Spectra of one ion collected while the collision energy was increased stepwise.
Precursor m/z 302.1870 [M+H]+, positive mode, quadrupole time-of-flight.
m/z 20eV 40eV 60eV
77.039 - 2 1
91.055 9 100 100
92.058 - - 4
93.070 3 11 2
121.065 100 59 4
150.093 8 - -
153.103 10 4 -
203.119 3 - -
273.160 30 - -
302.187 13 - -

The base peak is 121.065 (C8H9O+) when the collision energy is low and 91.055 (C7H7+) when it is high.
1. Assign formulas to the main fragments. 273.160 C16H21N2O2+; 121.065 C8H9O+; 93.070 C7H9+; 91.055 C7H7+
2. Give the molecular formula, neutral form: C17H23N3O2
3. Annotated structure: COc1ccccc1CNCC1CCOC1c1ccnn1C
